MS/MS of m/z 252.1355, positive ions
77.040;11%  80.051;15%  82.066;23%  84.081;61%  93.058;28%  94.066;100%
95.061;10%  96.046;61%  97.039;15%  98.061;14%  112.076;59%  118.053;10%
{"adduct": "[M+H]+", "neutral_mass": "251.1270", "formula": "C12H17N3O3", "smiles": "c1(NC(=O)C2CCN(C)C(=O)C2)c(C)noc1C", "instrument": "Bruker timsTOF Pro 2", "collision_energy": "60 eV"}
